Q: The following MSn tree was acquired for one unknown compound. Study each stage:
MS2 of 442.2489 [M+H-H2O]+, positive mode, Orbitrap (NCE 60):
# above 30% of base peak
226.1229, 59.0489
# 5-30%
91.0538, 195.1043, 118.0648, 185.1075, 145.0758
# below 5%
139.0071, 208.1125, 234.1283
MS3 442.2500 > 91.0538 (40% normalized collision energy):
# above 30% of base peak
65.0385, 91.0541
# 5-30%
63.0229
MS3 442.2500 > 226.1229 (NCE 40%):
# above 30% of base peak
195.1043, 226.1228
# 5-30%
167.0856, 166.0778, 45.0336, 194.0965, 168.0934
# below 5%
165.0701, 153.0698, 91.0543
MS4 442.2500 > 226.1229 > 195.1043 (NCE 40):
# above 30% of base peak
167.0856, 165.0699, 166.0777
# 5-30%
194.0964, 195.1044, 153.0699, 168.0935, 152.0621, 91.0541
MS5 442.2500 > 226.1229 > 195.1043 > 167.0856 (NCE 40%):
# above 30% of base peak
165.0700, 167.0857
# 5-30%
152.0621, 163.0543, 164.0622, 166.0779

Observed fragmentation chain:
C28H32N3O2+ -(C21H25N3O2)-> C7H7+
C28H32N3O2+ -(C13H16N2O)-> C15H16NO+ -(CH3O)-> C14H13N+ -(CH2N)-> C13H11+
formula	C28H33N3O3
smiles	COCc1ccc(-c2ccc(N(CC(N)C(C)OC)C(=O)C3CC3c3ccccn3)cc2)cc1
